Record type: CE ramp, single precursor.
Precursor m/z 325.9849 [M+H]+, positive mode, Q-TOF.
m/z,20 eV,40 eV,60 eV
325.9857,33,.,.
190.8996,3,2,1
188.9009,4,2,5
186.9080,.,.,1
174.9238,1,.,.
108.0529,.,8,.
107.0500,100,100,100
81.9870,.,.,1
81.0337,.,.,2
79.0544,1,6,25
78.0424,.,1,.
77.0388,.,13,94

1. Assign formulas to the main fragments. 107.0500 C7H7O+; 79.0544 C6H7+; 77.0388 C6H5+
2. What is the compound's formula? C13H12BrNO2S
3. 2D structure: CN(Cc1cccc(O)c1)C(=O)c1csc(Br)c1
